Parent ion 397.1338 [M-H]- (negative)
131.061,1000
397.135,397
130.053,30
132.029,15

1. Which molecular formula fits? C20H22N4O3S
2. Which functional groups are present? amide; aniline nitrogen; sulfonamide; benzene ring; imidazole
3. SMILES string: C(CNC(=O)c1ccc(N2CCCS2(=O)=O)cc1)n1c(C)nc2ccccc21
4. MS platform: Bruker timsTOF Pro 2
5. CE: 20/40/60 eV combined
6. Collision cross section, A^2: 216.6
